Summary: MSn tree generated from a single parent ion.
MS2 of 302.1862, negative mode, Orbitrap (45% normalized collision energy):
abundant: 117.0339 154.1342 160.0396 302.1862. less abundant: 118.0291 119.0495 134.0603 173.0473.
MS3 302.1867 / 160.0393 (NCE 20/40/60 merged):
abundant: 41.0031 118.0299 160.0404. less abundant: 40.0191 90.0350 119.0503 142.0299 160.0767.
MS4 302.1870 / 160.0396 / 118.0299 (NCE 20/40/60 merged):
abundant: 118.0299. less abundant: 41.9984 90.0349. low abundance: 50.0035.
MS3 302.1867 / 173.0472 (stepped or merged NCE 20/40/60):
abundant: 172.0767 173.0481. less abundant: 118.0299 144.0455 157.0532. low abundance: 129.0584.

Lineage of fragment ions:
C17H24N3O2-, minus C8H18N2 gives C9H6NO2-, minus C2H2O gives C7H4NO-
C17H24N3O2-, minus C7H17N2 gives C10H7NO2-
adduct	[M-H]-
formula	C17H25N3O2
class	Coumarins and derivatives
smiles	CN(C)CCCNCCCNc1cc(=O)oc2ccccc12
